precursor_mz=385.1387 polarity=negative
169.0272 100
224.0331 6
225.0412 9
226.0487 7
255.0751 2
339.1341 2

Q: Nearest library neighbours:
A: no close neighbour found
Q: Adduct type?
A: [M+HCOO]-
Q: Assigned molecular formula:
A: C17H19F3N2O2
Q: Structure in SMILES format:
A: CC1(O)CCCN(C(=O)NCC#Cc2cccc(C(F)(F)F)c2)C1
Q: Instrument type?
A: Bruker timsTOF Pro 2
Q: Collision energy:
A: 40 eV
Q: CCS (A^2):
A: 191.9
